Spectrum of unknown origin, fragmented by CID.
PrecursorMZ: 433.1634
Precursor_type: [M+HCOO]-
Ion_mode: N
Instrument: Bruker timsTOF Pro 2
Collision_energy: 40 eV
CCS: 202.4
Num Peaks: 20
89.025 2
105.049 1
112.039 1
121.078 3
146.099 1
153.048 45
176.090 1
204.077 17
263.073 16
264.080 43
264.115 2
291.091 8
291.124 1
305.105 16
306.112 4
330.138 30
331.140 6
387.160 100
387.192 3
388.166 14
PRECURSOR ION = C21H26ClN4O4-
FORMULA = C20H25ClN4O2
SMILES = n1ccn(C)c1C1C(C(=O)NCC(C)(C)c2cccc(Cl)c2)CC(=O)N1C
